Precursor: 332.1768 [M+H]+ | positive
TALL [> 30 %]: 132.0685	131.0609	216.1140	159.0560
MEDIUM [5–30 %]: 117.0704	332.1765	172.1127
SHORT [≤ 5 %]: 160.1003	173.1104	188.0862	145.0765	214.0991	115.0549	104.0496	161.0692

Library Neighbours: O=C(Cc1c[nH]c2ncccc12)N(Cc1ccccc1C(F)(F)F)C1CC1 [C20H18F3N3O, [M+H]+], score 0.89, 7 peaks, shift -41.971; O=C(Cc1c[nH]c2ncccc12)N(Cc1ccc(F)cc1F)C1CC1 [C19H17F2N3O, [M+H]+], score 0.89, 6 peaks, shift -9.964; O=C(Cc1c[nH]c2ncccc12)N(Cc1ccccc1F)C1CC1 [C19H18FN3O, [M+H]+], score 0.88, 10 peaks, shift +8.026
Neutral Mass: 331.1685
Candidate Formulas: C21H21N3O (+3.2 ppm), C8H23F2N9OS (-5.8 ppm), C11H27F2N5S2 (+5.8 ppm); 34 CHNOPSFCl formulas within 10 ppm
Formula: C21H21N3O
Fragments: 216.1140 C12H14N3O+; 172.1127 C12H14N+; 159.0560 C9H7N2O+; 132.0685 C8H8N2+; 131.0609 C8H7N2+; 117.0704 C9H9+
Smiles: c12ccccc1CCC2N(C(=O)Cc1c[nH]c2ncccc12)C1CC1
Name: N-cyclopropyl-N-(2,3-dihydro-1H-inden-1-yl)-2-{1H-pyrrolo[2,3-b]pyridin-3-yl}acetamide
Instrument: Bruker timsTOF Pro 2
Collision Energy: 40 eV
Ccs: 183.5
